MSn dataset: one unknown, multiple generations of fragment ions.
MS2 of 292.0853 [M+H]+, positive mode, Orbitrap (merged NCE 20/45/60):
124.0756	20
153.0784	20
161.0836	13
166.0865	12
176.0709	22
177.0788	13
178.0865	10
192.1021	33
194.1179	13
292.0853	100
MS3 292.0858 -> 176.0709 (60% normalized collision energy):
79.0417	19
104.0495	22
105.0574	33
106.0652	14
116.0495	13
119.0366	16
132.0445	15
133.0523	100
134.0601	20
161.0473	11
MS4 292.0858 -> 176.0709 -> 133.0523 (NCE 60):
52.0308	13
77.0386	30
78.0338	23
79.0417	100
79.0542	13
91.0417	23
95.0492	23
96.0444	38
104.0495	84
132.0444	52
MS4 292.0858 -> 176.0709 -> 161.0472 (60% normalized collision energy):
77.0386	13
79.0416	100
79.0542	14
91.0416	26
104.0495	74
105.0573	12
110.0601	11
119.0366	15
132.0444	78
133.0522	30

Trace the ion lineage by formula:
C11H18NO6S+ -(CH8O4S)-> C10H10NO2+ -(C2H3O)-> C8H7NO+
C11H18NO6S+ -(CH8O4S)-> C10H10NO2+ -(CH3)-> C9H7NO2+
Formula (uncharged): C11H17NO6S
Name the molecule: 3-((3,5-Dimethoxyphenyl)amino)-2-hydroxypropane-1-sulfonic acid
Deduced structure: COc1cc(NCC(O)CS(=O)(=O)O)cc(OC)c1
